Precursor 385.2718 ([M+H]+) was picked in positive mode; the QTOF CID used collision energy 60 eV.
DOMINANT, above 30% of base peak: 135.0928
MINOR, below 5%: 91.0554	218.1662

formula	C21H32N6O
smiles	CC(C)N(C)c1cnn(C2CCCN(Cc3cc4n(n3)CCCC4)C2)c(=O)c1
